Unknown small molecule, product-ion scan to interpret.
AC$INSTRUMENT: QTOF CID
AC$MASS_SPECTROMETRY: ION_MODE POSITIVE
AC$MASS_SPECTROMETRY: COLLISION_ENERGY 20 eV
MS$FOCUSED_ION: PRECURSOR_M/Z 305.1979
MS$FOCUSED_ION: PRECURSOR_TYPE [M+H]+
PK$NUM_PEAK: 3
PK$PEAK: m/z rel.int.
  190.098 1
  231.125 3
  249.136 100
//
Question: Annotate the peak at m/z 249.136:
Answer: C12H17N4O2+
Question: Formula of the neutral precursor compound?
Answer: C16H24N4O2
Question: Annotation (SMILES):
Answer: Cc1cc(C(=O)Nc2cc(C(C)(C)C)nn2C(C)(C)C)on1
